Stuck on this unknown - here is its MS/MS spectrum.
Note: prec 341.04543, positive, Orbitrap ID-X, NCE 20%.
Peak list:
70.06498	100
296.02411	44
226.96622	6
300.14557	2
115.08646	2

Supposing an [M+H]+ ion, M works out to 341.04543 - 1.0073 = 340.0382 Da.
Candidate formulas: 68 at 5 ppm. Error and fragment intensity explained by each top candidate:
C15H14Cl2N2O3 0.0 ppm, 99%
C14H14ClN2O4P +0.5 ppm, 99%
C9H11F2N4O6P -0.8 ppm, 99%
Tie-break: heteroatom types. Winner C15H14Cl2N2O3 (0.0 ppm, RDBE 9); runner-up C14H14ClN2O4P needs more element kinds.
Peak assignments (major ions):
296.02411 C14H12Cl2NO2+, loss of formamide (or NH3 + CO) (CH3NO)
226.96622 C10H5Cl2O2+, loss of C5H10N2O
70.06498 C4H8N+, loss of C11H7Cl2NO3; pyrrolinium (proline/pyrrolidine immonium)
Result: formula C15H14Cl2N2O3, SMILES NC(=O)C1CCCN1C(=O)Cc1coc2c(Cl)c(Cl)ccc12
